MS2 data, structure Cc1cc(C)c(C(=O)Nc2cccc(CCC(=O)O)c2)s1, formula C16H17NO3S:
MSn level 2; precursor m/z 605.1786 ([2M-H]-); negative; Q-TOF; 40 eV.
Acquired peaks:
**++ (5–30 %)** 190.051 [C10H8NO3-]
**+++ (> 30 %)** 302.086 [C16H16NO3S-]
CCS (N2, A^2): 232.6
